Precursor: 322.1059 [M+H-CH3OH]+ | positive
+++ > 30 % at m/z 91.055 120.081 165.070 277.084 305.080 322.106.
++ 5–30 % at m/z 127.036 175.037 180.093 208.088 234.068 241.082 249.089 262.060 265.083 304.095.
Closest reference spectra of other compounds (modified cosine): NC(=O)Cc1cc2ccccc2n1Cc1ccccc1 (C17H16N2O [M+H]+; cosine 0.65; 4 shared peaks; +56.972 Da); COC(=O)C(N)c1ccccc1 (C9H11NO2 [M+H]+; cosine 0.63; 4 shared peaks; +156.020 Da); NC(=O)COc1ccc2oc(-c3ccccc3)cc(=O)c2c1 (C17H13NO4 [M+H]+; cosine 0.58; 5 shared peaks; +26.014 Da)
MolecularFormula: C18H18F3NO3
Notable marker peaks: 91.055 = benzyl/tropylium
Structure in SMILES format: c1ccc(COC)cc1CNC(=O)COc1ccc(C(F)(F)F)cc1
Instrument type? Bruker timsTOF Pro 2
CE: 20/40/60 eV combined
CCS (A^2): 169.4
